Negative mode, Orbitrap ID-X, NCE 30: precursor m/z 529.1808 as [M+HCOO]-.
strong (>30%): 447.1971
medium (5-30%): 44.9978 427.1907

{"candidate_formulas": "C12H32ClF2N10O2PS (+0.3 ppm), C25H31ClF2O5 (-0.4 ppm), C19H33ClN2O10 (+0.5 ppm), C27H22F2N6O (+0.6 ppm), C21H32N4O5S2 (+2.4 ppm); 161 CHNOPSFCl formulas within 5 ppm", "formula": "C25H31ClF2O5", "class": "Lipids and lipid-like molecules > Steroids and steroid derivatives > Pregnane steroids", "smiles": "CCC(=O)OC1(C(=O)CCl)C(C)CC2C3CC(F)C4=CC(=O)C=CC4(C)C3(F)C(O)CC21C", "name": "Halobetasol propionate"}
